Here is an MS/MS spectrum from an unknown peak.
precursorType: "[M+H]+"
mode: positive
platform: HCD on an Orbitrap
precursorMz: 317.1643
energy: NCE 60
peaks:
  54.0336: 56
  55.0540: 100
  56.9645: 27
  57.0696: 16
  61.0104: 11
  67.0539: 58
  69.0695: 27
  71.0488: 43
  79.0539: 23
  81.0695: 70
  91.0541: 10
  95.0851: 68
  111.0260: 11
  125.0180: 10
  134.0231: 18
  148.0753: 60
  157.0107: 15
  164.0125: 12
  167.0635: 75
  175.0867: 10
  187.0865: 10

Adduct [M+H]+ -> M = 317.1643 - 1.0073 = 316.1570 Da
Within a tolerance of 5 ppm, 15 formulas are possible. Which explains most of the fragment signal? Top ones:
C13H24N4O3S +0.4 ppm, 88%
C11H18F2N8O -0.4 ppm, 77%
C21H20N2O -1.7 ppm, 77%
C8H19F3N8O2 -4.1 ppm, 81%
In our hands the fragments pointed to C13H24N4O3S: +0.4 ppm, RDBE 4.
Subformula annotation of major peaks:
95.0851 C7H11+, loss of C6H14N4O3S
81.0695 C6H9+, loss of C7H16N4O3S
67.0539 C5H7+, loss of C8H18N4O3S
55.0540 C4H7+, loss of C9H18N4O3S
54.0336 C3H4N+, loss of C10H21N3O3S
Likely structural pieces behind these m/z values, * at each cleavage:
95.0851 *CC(*)C(CC)CC
81.0695 *C(*)C(CC)CC
Structure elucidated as C(C)C(CC)C1CC(NS(=O)(=O)c2cn(C)nn2)CCO1; its formula is C13H24N4O3S.
